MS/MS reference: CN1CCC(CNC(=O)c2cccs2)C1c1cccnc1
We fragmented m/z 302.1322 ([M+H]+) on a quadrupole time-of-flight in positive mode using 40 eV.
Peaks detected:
Major, >30% at m/z 120.0814, 110.9906, 96.0813.
Moderate, 5-30% at m/z 175.1234, 163.1236, 144.0816, 132.0814, 130.0659, 118.0654, 117.0575, 80.0498.
Minor, <5% at m/z 83.0731, 82.9947, 82.0653, 81.0574.
CCS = 171.2
